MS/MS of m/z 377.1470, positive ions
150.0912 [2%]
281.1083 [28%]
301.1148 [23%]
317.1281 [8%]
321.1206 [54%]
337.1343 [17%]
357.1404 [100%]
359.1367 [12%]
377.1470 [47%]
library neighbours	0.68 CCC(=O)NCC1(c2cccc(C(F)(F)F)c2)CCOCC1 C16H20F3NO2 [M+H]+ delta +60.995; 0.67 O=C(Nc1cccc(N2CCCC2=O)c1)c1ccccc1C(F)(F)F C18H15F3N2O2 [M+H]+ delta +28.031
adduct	[M+H]+
candidate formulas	C20H19F3N2O2 (-0.4 ppm), C16H25ClN2O6 (-1.0 ppm), C12H22Cl2N10 (-2.3 ppm), C17H20N4O6 (+3.8 ppm), C12H27Cl2FN6S (+4.8 ppm); 54 CHNOPSFCl formulas within 5 ppm
formula	C20H19F3N2O2
fragments	357.1404 C20H19F2N2O2+; 321.1206 C17H16F3N2O+; 281.1083 C17H14FN2O+
neutral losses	FH (hydrogen fluoride) to 357.1404
smiles	CCC(=O)N1CCCc2ccc(NC(=O)c3ccccc3C(F)(F)F)cc21
instrument	Orbitrap ID-X
collision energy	NCE 30%
